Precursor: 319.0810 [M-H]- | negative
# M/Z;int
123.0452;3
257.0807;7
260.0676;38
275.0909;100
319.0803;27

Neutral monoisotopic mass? 320.0896. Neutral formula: C16H16O7. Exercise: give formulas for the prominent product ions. 275.0909 C15H15O5-, 260.0676 C14H12O5-, 257.0807 C15H13O4-. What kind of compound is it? Diphenylethers. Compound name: barceloneic acid A. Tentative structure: COc1cc(O)c(Oc2cc(C)cc(O)c2C(=O)O)c(CO)c1. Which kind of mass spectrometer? Orbitrap ID-X. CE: 20% (normalized).
